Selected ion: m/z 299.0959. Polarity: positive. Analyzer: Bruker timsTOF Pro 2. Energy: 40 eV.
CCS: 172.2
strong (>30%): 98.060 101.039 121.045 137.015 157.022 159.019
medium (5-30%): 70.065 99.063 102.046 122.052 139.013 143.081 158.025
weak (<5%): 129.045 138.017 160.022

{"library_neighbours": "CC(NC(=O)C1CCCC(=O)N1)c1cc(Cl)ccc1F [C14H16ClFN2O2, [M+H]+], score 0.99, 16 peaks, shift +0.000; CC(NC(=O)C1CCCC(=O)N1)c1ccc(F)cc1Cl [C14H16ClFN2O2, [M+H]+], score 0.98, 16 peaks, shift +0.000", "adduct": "[M+H]+", "candidate_formulas": "C14H16ClFN2O2 (+0.6 ppm), C12H21ClFO3P (-4.9 ppm), C9H16F2N4O3S (-8.4 ppm); 43 CHNOPSFCl formulas within 10 ppm", "formula": "C14H16ClFN2O2", "smiles": "CC(NC(=O)C1CCCC(=O)N1)c1cccc(Cl)c1F", "name": "(2R)-N-[(1R)-1-(3-chloro-2-fluorophenyl)ethyl]-6-oxopiperidine-2-carboxamide"}
